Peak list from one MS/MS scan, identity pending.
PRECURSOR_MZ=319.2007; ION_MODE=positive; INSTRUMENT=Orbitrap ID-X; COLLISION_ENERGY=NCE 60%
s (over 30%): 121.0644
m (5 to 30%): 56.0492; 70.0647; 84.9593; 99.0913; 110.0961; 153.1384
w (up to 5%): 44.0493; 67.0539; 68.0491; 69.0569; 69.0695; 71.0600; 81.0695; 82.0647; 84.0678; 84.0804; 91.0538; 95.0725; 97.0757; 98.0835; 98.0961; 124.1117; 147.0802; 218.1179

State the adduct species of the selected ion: [M+H]+. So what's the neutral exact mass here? 318.1943. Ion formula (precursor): C18H27N2O3+. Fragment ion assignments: 153.1384 C9H17N2+, 121.0644 C8H9O+, 70.0647 C4H8N+. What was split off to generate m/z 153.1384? C9H10O3. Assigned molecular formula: C18H26N2O3. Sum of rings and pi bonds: 7. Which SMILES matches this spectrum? C1(C(O)CN2CCN(C(=O)Cc3ccc(OC)cc3)CC2)CC1.
